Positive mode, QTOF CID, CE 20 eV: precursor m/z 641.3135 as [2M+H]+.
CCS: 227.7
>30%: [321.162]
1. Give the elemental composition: C17H21FN2O3
2. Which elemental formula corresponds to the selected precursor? C34H43F2N4O6+
